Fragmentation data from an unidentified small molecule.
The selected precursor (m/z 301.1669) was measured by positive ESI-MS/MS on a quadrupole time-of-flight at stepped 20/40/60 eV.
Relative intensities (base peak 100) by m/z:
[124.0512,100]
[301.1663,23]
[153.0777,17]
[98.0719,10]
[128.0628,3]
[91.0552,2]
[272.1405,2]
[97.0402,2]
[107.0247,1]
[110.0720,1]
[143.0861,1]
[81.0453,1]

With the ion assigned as [M+H]+, the free molecule has mass 301.1669 - 1.0073 = 300.1596.
Formula: C16H20N4O2, +3.3 ppm, RDBE 9 (one of 24 candidates at 10 ppm).
Taking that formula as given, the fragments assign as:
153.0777 C6H9N4O+, loss of C10H12O
124.0512 C5H6N3O+, loss of C11H15NO
98.0719 C4H8N3+, loss of C12H13NO2
Q: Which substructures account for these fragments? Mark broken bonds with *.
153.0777 *CNC(=O)c1cnn(C)c1N
124.0512 *C(=O)c1cnn(C)c1N
98.0719 *c1cnn(C)c1N
Annotation: Cn1ncc(C(=O)NCC2CCOC2c2ccccc2)c1N, C16H20N4O2
